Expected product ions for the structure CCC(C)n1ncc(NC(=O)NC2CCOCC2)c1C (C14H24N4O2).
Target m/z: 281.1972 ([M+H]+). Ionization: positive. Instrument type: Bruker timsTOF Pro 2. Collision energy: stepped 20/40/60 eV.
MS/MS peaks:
81.0455	10
85.0655	5
96.0563	3
102.0918	24
107.0245	3
124.0512	87
141.0774	6
153.0778	3
180.1137	38
225.1352	36
281.1972	100
Ion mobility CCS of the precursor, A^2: 176.8
